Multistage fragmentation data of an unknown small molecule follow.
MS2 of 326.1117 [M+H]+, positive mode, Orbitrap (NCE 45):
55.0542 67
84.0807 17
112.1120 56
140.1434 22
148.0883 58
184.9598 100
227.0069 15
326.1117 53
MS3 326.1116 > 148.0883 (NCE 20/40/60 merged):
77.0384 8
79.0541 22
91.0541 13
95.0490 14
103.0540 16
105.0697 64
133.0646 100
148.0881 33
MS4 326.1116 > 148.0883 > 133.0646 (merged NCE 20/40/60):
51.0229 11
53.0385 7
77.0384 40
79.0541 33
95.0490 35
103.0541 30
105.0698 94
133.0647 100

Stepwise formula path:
C16H25BrNO+ -(C6H13BrN)-> C10H12O+ -(CH3)-> C9H9O+
Question: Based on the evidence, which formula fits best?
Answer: C16H24BrNO
Question: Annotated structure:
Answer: CC1CCCCN1CCCCOc1ccccc1Br
